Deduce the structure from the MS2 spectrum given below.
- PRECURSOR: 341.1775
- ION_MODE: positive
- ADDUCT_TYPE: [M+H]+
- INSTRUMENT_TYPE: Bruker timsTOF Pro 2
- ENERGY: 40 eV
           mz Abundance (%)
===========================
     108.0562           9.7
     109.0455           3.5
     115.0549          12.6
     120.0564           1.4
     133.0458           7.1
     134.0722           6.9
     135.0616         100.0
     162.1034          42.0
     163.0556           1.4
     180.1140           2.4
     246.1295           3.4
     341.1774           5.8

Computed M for [M+H]+: 341.1775 - 1.0073 = 340.1702
43 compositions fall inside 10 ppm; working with C19H21FN4O (+0.8 ppm; RDBE 11).
So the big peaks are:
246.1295 C15H17FNO+, loss of C4H5N3
135.0616 C9H8F+, loss of C10H14N4O
133.0458 C9H6F+, loss of C10H16N4O
109.0455 C7H6F+, loss of C12H16N4O; fluorobenzyl
The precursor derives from 1-(2-fluorophenyl)-N-[1-(pyridazin-3-yl)piperidin-3-yl]cyclopropane-1-carboxamide (C19H21FN4O), SMILES O=C(NC1CCCN(c2cccnn2)C1)C1(c2ccccc2F)CC1.
